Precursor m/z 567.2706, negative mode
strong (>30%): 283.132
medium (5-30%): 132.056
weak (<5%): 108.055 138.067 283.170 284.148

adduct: [2M-H]-
formula: C14H16N6O
smiles: Cc1ccc(NCC2CCOC2c2ncn[nH]2)nc1C#N
instrument: Bruker timsTOF Pro 2
collision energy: 20/40/60 eV combined
ccs: 235.1
